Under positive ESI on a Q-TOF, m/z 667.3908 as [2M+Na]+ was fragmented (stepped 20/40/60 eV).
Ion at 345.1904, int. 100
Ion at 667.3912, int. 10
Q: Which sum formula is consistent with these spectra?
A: C16H26N4O3
Q: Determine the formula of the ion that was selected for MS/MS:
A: C32H52N8NaO6+
Q: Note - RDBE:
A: 6
